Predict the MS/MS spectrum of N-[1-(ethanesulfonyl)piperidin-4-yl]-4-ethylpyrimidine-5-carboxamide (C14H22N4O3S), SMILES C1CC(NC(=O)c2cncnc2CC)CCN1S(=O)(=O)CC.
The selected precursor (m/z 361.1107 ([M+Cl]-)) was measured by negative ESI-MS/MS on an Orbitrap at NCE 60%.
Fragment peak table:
No.	mass	RA %	assignment
1	41.9980	12	CNO-
2	61.9878	12
3	63.9619	22	O2S-
4	79.0296	21	C4H3N2-
5	93.0011	27	C2H5O2S-
6	107.0610	100	C6H7N2-
7	108.0119	8	C2H6NO2S-
8	233.1391	9
